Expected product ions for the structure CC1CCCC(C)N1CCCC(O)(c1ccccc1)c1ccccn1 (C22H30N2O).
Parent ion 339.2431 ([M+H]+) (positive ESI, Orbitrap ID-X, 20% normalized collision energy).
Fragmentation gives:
339.2425 (86, C22H31N2O+), 260.2004 (4, C17H26NO+), 226.1224 (100, C15H16NO+), 208.1120 (5, C15H14N+), 126.1276 (7, C8H16N+)
